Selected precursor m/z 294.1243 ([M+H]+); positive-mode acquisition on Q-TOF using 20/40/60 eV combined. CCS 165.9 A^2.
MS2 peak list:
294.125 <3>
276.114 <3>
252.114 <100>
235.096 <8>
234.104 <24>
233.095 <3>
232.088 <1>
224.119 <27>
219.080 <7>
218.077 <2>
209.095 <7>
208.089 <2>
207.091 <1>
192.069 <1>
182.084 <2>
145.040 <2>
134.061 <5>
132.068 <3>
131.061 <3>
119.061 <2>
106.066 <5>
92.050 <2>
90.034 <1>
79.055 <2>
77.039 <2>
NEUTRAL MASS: 293.1164
PRECURSOR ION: C17H16N3O2+
FRAGMENTS: 252.114 C15H14N3O+; 234.104 C15H12N3+; 224.119 C14H14N3+; 134.061 C8H8NO+; 106.066 C7H8N+
NEUTRAL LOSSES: C2H2O (ketene) to 252.114
FORMULA: C17H15N3O2
RDBE: 12
GROUPS: amide; phenol; benzene ring
SMILES: CC(=O)Nc1cc(C)ccc1-c1nc2ccccc2nc1O
